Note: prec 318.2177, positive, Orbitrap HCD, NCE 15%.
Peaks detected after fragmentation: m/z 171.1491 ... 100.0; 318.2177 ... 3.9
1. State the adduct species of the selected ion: [M+H]+
2. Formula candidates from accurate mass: C18H27N3O2 (+0.3 ppm), C11H27N9S (-1.9 ppm), C13H28ClN7 (+3.0 ppm); 7 CHNOPSFCl formulas within 5 ppm
3. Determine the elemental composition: C18H27N3O2
4. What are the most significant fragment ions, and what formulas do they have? 171.1491 C9H19N2O+
5. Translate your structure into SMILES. Cc1ccc(NC(=O)N2CCCN(C3CCOC3)CC2)cc1C
